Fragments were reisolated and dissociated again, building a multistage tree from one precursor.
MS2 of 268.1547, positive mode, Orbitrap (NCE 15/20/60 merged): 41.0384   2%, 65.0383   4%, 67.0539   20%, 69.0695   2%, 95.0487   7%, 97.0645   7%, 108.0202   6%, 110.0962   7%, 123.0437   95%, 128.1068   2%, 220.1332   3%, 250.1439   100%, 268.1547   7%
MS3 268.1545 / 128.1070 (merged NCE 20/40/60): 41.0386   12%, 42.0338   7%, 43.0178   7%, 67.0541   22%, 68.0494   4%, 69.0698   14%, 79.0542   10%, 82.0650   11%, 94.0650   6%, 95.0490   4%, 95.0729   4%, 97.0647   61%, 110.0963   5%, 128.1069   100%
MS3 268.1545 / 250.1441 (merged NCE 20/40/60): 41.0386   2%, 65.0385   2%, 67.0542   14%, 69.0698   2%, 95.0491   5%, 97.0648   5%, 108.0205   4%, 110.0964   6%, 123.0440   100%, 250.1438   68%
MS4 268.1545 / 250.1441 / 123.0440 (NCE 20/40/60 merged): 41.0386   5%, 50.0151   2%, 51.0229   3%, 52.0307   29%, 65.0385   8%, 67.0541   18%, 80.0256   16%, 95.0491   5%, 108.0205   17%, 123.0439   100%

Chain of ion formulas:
C14H22NO4+, minus C7H8O3 gives C7H14NO+
C14H22NO4+, minus H2O gives C14H20NO3+, minus C7H13NO gives C7H7O2+
Which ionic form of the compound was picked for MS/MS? [M+H]+
Which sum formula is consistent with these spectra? C14H21NO4
Which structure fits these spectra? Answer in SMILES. CCc1occc1C(=O)N(C)CC1(O)CCOCC1
Substance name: 2-ethyl-N-[(4-hydroxyoxan-4-yl)methyl]-N-methylfuran-3-carboxamide
